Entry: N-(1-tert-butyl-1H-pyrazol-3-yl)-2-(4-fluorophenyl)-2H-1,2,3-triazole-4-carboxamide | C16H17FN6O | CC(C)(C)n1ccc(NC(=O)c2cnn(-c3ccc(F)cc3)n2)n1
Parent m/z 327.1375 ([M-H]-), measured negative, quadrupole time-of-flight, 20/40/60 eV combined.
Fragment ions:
90.0351 3 C6H4N-
110.0414 89
115.0302 4
135.0367 34
162.0474 11 C8H5FN3-
271.0745 2 C12H8FN6O-
327.1375 100 C16H16FN6O-
